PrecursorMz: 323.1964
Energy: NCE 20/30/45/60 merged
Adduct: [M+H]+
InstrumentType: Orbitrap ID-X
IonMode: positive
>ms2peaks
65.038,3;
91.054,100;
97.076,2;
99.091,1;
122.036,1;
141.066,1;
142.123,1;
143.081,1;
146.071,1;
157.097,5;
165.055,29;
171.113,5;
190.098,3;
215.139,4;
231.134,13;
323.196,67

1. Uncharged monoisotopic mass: 322.1893
2. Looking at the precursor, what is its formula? C17H27N2O4+
3. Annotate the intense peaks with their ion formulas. 231.134 C10H19N2O4+, 171.113 C8H15N2O2+, 91.054 C7H7+
4. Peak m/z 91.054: C7H7+
5. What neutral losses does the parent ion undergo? C7H8 (toluene) to 231.134
6. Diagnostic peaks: 91.054 = benzyl/tropylium
7. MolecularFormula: C17H26N2O4
8. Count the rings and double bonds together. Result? 6
9. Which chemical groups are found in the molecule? alcohol, tertiary amine, carbamate, benzene ring, piperazine
10. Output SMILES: CCOC(=O)N1CCN(CC(O)COCc2ccccc2)CC1
